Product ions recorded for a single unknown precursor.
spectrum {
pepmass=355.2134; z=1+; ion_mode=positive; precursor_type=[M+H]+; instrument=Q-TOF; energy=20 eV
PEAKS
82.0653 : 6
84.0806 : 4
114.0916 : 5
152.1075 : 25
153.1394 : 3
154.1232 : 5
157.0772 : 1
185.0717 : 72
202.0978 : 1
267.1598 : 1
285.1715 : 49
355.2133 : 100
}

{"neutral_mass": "354.2056", "precursor_ion": "C20H27N4O2+", "formula": "C20H26N4O2", "groups": "amide; benzene ring; piperidine; pyrazole", "smiles": "CC(C)C(=O)N1CCC(NC(=O)c2ccc(Cn3cccn3)cc2)CC1"}
